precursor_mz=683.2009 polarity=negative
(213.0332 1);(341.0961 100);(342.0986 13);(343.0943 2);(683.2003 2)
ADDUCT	[2M-H]-
FORMULA	C18H18N2O3S
SMILES	Cc1ccc(S(N)(=O)=O)c(C(=O)NC2C3Cc4ccccc4C32)c1
INSTRUMENT	Bruker timsTOF Pro 2
COLLISION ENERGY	20 eV
CCS	260.3
